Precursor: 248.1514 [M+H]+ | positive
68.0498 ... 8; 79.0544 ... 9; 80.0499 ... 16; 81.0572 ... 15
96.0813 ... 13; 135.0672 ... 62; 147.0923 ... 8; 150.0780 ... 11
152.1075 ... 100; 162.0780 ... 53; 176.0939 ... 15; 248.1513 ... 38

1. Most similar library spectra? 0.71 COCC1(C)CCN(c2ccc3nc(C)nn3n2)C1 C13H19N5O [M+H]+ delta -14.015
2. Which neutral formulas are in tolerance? C12H17N5O (+3.3 ppm), C11H22ClN3O (-4.1 ppm), C7H17F4N5 (+8.6 ppm), C11H21NO5 (+8.7 ppm); 7 CHNOPSFCl formulas within 10 ppm
3. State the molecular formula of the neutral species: C12H17N5O
4. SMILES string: Cc1nnc2ccc(N3CC(CO)CC3C)nn12
5. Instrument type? Bruker timsTOF Pro 2
6. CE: 40 eV
7. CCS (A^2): 157.2
